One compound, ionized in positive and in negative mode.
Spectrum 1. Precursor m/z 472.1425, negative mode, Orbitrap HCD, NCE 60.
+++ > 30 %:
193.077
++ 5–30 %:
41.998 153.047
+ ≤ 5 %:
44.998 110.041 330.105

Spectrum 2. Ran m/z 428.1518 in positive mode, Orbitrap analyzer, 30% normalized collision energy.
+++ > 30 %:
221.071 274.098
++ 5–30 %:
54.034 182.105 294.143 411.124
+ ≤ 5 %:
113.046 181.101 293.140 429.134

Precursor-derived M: 427.1443 from 472.1425 as [M+HCOO]-, 427.1445 from 428.1518 as [M+H]+.
formula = C24H18FN5O2
fragments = from the [M+HCOO]- precursor, 193.077 C13H9N2-; 153.047 C7H6FN2O-; 41.998 CNO-
smiles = N#CCCn1cc(C(=O)Nc2ccc(F)c(C(N)=O)c2)c(-c2cccc3ccccc23)n1
